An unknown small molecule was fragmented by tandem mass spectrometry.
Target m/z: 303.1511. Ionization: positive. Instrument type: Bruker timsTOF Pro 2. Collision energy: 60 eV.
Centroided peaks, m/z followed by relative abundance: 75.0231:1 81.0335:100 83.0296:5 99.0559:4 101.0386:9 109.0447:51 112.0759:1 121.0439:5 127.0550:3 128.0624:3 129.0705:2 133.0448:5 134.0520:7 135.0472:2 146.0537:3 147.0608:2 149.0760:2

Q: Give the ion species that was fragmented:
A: [M+H]+
Q: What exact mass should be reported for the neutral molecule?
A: 302.1431
Q: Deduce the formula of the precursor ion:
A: C17H20FN2O2+
Q: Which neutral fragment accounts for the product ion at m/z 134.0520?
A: C8H13N2O2
Q: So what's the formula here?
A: C17H19FN2O2
Q: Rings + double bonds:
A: 9
Q: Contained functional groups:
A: urea, benzene ring, furan, aryl fluoride
Q: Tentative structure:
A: N(CC1(c2ccccc2F)CC1)C(=O)N(C)Cc1ccco1
Q: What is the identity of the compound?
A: 3-{[1-(2-fluorophenyl)cyclopropyl]methyl}-1-[(furan-2-yl)methyl]-1-methylurea
